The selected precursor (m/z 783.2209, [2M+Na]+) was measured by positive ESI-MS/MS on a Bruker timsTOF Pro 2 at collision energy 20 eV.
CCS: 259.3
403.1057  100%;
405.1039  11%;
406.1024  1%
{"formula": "C16H20N4O5S"}
